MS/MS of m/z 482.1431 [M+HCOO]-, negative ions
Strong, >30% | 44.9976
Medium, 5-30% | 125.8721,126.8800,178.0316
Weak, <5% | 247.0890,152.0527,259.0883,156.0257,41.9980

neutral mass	437.1443
formula	C20H27N3O4S2
groups	amide; sulfonamide; benzene ring; piperidine; thiazole
smiles	Cc1cccc2sc(N(CC3CCCO3)C(=O)C3CCN(S(C)(=O)=O)CC3)nc12
instrument	Orbitrap ID-X
collision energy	NCE 60%
